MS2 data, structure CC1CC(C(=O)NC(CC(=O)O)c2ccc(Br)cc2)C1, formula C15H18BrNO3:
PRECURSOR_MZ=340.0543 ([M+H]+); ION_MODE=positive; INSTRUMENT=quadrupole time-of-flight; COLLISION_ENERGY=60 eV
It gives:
peak 77.0388 999 (C6H5+), peak 102.0464 526 (C8H6+), peak 156.9639 264 (C6H6Br+), peak 185.9750 222, peak 184.9598 201
peak 114.0929 200 (C6H12NO+), peak 72.0452 193 (C3H6NO+)
Ion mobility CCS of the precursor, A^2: 173.8
